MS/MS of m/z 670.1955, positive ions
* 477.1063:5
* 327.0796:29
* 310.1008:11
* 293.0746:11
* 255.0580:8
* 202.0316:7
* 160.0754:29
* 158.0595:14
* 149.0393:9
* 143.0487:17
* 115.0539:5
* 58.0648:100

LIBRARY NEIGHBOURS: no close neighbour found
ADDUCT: [M+H]+
FORMULA: C35H32FN5O4S2
FRAGMENTS: 327.0796 C17H15N2O3S+, 310.1008 C17H16N3OS+, 293.0746 C17H13N2OS+, 160.0754 C10H10NO+, 149.0393 C9H6FO+, 115.0539 C9H7+, 58.0648 C3H8N+
DIAGNOSTIC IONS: 58.0648 = dimethyliminium
CLASS: Organoheterocyclic compounds / Tetrahydroisoquinolines
SMILES: CN(C)CC#Cc1ccc(OCCCc2sc(N3CCc4cccc(C(=O)Nc5nc6ccccc6s5)c4C3)nc2C(=O)O)c(F)c1
INSTRUMENT: Orbitrap ID-X, MSn scans merged into one pseudo-MS2
COLLISION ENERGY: NCE 20/30/40/60 merged
